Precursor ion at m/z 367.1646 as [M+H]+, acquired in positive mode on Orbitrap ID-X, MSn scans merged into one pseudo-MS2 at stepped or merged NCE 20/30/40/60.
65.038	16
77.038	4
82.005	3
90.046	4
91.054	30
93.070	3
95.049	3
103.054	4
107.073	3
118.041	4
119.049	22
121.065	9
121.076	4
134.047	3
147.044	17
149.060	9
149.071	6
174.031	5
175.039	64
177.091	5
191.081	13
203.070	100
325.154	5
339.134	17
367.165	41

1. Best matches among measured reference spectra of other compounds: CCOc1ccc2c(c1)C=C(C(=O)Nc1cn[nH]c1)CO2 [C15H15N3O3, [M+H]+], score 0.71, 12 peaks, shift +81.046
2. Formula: C21H22N2O4
3. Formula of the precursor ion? C21H23N2O4+
4. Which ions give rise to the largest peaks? 339.134 C19H19N2O4+; 203.070 C12H11O3+; 175.039 C10H7O3+; 119.049 C8H7O+; 91.054 C7H7+
5. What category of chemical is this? Benzenoids > Benzene and substituted derivatives > Anilides
6. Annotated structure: c1cc(OCC)cc2c(C(=O)Nc3ccc(N(C)C(C)=O)cc3)c(C)oc12
7. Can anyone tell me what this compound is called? 5-ETHOXY-2-METHYL-N-[4-(N-METHYLACETAMIDO)PHENYL]-1-BENZOFURAN-3-CARBOXAMIDE
